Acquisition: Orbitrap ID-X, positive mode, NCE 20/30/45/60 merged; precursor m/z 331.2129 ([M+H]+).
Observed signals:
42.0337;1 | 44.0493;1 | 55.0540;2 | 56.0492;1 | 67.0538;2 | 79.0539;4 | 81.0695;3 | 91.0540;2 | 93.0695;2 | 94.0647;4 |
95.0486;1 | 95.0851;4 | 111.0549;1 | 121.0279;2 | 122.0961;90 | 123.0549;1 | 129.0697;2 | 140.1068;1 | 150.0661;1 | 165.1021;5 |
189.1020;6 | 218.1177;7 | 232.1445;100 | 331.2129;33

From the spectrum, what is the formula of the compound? C18H26N4O2
Structural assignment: C1CC1CNC(=O)CN1CC2CCCC2(c2nnc(C3CC3)o2)C1
